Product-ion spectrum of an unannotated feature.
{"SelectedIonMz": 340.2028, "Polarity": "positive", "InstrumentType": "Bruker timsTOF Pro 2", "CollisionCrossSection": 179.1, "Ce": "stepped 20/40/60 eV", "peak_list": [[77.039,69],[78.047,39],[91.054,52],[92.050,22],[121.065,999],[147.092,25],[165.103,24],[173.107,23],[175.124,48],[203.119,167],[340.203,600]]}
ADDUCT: [M+H]+
FORMULA: C20H25N3O2
SMILES: COc1ccc(CNC(=O)C2CCN(c3cccc(C)n3)CC2)cc1
NAME: N-[(4-methoxyphenyl)methyl]-1-(6-methylpyridin-2-yl)piperidine-4-carboxamide
